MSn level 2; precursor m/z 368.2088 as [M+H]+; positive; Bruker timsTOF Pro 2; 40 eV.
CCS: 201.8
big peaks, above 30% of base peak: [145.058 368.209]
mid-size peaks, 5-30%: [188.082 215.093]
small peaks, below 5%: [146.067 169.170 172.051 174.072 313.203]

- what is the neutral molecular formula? C20H25N5O2
- What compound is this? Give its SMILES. C(=O)(c1ccc(-n2cnnc2)cc1)N1CCNC(=O)C1CC1CCCCC1
